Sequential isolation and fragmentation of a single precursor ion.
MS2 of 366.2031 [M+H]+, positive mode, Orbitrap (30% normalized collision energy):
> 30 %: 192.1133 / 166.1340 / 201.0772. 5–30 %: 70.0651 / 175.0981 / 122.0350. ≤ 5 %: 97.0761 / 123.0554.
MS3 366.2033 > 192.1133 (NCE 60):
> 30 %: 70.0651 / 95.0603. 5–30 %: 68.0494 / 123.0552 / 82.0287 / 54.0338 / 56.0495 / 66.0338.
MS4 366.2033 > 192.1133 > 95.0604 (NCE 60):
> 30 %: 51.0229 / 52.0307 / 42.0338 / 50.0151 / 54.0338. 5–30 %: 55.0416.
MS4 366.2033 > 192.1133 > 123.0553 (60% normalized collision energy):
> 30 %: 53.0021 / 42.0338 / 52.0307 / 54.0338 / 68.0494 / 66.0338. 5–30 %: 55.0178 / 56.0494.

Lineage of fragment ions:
C19H24N7O+ -(C9H10N4)-> C10H14N3O+ -(C5H7NO)-> C5H7N2+
C19H24N7O+ -(C9H10N4)-> C10H14N3O+ -(C4H7N)-> C6H7N2O+
Anyone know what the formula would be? C19H23N7O
SMILES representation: Cn1nccc1C1CCCN(C(=O)Nc2ccn(Cc3ccncc3)n2)C1
